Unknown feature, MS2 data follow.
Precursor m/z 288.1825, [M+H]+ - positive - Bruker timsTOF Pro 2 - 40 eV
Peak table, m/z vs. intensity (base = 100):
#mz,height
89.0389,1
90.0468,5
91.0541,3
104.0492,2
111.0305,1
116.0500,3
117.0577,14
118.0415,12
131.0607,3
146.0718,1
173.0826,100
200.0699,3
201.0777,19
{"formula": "C15H21N5O", "smiles": "CCN(Cc1ccc(C(=O)Nc2nnc[nH]2)cc1)C(C)C", "name": "4-{[ethyl(propan-2-yl)amino]methyl}-N-(4H-1,2,4-triazol-3-yl)benzamide"}
